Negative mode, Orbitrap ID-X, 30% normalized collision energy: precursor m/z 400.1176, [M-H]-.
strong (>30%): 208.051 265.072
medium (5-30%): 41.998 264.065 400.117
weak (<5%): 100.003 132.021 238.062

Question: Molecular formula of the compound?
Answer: C24H19NO5
Question: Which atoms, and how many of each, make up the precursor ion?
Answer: C24H18NO5-
Question: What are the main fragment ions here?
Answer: 265.072 C16H11NO3-, 264.065 C16H10NO3-, 208.051 C14H8O2-
Question: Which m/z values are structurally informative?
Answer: 41.998 = cyanate
Question: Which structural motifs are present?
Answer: carboxylic acid; amide; benzene ring; furan
Question: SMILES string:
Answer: O=C(O)CNC(=O)c1c(-c2ccccc2)oc2ccc(OCc3ccccc3)cc12
